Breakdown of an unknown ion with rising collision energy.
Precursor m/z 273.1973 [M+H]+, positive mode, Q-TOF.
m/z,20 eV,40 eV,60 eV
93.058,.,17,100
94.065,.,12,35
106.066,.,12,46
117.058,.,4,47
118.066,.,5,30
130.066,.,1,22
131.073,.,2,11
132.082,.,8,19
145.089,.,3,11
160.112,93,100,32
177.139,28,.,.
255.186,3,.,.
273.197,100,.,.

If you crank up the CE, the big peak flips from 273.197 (C17H25N2O+) to 93.058 (C6H7N+).
1. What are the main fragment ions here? 177.139 C11H17N2+, 160.112 C11H14N+, 145.089 C10H11N+, 132.082 C9H10N+, 131.073 C9H9N+, 130.066 C9H8N+, 118.066 C8H8N+, 117.058 C8H7N+
2. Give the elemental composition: C17H24N2O
3. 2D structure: O=C(NC(c1ccccn1)C1CCCC1)C1CCCC1
